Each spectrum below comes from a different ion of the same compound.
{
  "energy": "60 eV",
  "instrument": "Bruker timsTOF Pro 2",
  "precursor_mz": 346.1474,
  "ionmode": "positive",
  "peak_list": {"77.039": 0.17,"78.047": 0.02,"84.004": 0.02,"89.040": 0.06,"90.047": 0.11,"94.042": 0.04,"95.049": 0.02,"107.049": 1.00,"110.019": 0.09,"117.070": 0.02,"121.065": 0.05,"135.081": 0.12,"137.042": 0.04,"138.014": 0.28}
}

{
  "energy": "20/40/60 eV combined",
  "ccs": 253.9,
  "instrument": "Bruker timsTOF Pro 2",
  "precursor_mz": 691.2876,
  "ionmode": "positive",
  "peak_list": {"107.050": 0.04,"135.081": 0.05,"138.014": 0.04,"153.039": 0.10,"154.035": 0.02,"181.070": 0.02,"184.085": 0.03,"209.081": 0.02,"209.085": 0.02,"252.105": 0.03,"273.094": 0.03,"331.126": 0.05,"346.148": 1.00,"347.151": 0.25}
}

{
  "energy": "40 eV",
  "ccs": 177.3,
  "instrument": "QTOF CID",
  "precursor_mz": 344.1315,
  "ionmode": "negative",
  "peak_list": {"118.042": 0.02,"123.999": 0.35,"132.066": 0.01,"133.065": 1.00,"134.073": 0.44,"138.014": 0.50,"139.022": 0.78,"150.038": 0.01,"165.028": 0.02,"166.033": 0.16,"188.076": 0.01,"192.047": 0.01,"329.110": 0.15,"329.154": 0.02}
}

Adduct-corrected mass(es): 345.1401 from 346.1474 as [M+H]+, 345.1402 from 691.2876 as [2M+H]+, 345.1388 from 344.1315 as [M-H]-.
- Elemental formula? C19H23NO3S
- What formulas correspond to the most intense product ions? from the [2M+H]+ precursor, 346.148 C19H24NO3S+, 252.105 C13H18NO2S+, 138.014 C7H6OS+, 135.081 C9H11O+
- In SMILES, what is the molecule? C(c1ccc(S(C)=O)cc1)N(C)C(=O)C(C)(C)c1ccc(O)cc1
